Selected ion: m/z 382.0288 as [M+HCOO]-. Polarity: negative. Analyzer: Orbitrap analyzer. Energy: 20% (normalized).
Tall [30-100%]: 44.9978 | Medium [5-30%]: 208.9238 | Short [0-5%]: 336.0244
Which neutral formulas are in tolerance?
C13H17Cl2NO3S (-0.1 ppm), C9H15ClF3N3OS2 (+2.6 ppm), C8H12Cl2F3N5O2 (-4.2 ppm); 54 CHNOPSFCl formulas within 5 ppm
Give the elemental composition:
C13H17Cl2NO3S
What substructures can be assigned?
amide; sulfone; benzene ring; aryl chloride
Identify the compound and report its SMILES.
CC(C)(C)NC(=O)CCS(=O)(=O)c1cc(Cl)ccc1Cl
